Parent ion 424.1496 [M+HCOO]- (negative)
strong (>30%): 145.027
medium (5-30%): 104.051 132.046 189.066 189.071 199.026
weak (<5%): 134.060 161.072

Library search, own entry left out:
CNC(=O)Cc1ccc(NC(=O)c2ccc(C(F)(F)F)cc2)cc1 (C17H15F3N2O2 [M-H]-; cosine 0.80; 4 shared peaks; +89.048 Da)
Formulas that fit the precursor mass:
C15H26ClN3O6 (+1.0 ppm), C19H20F3N3O2 (+1.7 ppm), C11H24F3N5O4S (+3.4 ppm), C11H22ClN9O4 (+8.1 ppm); 94 CHNOPSFCl formulas within 10 ppm
What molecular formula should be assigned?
C19H20F3N3O2
What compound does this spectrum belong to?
N-methyl-3-[({[(1R)-1-[4-(trifluoromethyl)phenyl]ethyl]carbamoyl}amino)methyl]benzamide
Propose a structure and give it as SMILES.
CNC(=O)c1cccc(CNC(=O)NC(C)c2ccc(C(F)(F)F)cc2)c1
Which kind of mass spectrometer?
Bruker timsTOF Pro 2
CE:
60 eV
CCS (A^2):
197.8
